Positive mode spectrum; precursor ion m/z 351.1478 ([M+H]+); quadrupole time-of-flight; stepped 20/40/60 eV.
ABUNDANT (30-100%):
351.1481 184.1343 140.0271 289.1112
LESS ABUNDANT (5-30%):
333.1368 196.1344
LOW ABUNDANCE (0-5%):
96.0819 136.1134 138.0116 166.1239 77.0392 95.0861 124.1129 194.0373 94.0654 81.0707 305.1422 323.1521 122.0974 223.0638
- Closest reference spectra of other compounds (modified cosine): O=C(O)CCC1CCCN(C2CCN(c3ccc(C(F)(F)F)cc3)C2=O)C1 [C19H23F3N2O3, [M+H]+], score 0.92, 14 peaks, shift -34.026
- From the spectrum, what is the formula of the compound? C18H23ClN2O3
- Major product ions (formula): 289.1112 C16H18ClN2O+; 184.1343 C10H18NO2+; 140.0271 C7H7ClN+
- Predicted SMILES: O=C(O)CCC1CCCN(C2CCN(c3ccccc3Cl)C2=O)C1
